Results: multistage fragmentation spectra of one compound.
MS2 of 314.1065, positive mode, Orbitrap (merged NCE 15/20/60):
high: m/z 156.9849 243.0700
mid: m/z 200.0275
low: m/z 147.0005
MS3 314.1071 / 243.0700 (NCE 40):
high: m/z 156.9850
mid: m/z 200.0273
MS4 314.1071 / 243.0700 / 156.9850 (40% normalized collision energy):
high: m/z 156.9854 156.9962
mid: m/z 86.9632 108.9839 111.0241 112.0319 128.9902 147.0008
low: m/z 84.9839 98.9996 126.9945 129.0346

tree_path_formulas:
C14H18ClFN3O2+, minus C3H5NO gives C11H13ClFN2O+, minus C4H10N2 gives C7H3ClFO+
- What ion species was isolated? [M+H]+
- Molecular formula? C14H17ClFN3O2
- SMILES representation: CCNC(=O)N1CCN(C(=O)c2cc(Cl)ccc2F)CC1
